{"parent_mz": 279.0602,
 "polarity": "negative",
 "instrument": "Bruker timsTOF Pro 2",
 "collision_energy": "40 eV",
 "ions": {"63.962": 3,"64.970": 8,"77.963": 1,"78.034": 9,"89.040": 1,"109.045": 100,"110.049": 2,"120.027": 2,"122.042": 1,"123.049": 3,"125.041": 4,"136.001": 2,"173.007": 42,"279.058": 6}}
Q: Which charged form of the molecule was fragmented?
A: [M-H]-
Q: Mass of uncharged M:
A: 280.0682
Q: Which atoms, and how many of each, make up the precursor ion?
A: C13H12FN2O2S-
Q: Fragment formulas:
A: 173.007 C7H6FO2S-; 109.045 C7H6F-; 78.034 C5H4N-; 64.970 HO2S-
Q: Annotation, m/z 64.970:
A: HO2S-
Q: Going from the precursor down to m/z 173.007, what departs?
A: C6H6N2
Q: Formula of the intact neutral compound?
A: C13H13FN2O2S
Q: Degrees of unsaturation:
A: 8
Q: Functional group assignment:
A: sulfonamide, benzene ring, pyridine, aryl fluoride
Q: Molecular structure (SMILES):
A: Cc1cc(S(=O)(=O)NCc2cccnc2)ccc1F
